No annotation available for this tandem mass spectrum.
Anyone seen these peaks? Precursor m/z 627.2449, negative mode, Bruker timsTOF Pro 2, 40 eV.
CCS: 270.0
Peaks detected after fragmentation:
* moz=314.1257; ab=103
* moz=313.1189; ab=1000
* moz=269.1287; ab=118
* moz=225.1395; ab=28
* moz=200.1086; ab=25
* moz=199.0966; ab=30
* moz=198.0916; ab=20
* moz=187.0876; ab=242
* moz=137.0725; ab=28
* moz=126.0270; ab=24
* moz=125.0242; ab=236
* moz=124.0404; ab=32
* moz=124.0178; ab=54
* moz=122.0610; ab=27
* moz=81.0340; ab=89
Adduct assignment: [2M-H]-
So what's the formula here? C17H18N2O4
Please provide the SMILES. Cc1cccc(C2C(=O)NCCN2Cc2occc2C(=O)O)c1
